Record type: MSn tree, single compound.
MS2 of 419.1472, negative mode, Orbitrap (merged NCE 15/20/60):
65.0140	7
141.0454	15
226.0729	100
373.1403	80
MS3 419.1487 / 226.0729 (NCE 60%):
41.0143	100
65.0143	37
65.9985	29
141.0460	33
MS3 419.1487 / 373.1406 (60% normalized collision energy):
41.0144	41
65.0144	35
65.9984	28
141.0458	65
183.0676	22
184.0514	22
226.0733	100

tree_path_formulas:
C21H19N6O4-, minus C10H11NO3 gives C11H8N5O-
C21H19N6O4-, minus CH2O2 gives C20H17N6O2-
Adduct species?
[M+HCOO]-
Based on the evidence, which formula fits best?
C20H18N6O2
Which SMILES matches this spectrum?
NC(=O)CC(Nc1nc2c(cnn2-c2ccccc2)c(=O)[nH]1)c1ccccc1
